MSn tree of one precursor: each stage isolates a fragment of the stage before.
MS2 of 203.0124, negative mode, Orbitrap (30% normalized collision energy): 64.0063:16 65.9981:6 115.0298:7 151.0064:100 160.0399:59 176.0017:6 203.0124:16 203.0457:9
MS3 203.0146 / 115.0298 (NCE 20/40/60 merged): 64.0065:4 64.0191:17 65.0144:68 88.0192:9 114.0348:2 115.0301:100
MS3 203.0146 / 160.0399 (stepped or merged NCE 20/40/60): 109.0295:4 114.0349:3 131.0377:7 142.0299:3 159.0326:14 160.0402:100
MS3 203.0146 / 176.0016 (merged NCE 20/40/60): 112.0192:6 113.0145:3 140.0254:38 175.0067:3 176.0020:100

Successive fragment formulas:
C9H4ClN4-, minus C2HClN2 gives C7H3N2-
C9H4ClN4-, minus CHN gives C8H3ClN3-
ADDUCT	[M-H]-
FORMULA	C9H5ClN4
CLASS	Phenylhydrazines
SMILES	N#CC(C#N)=NNc1cccc(Cl)c1
NAME	cccp
